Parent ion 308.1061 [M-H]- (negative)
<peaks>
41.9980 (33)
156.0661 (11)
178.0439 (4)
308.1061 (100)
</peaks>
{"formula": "C16H20ClNO3", "fragments": "156.0661 C7H10NO3-, 41.9980 CNO-", "groups": "amide, alcohol, benzene ring, aryl chloride", "smiles": "O=C(NCC1(O)CCOCC1)C1(c2ccc(Cl)cc2)CC1", "instrument": "Orbitrap ID-X", "collision_energy": "merged NCE 20/30/60"}
